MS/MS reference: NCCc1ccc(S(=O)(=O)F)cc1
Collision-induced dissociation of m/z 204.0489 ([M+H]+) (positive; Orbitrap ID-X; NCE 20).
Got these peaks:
moz: [104.062, 187.023, 204.049]
intensity: [16, 100, 30]
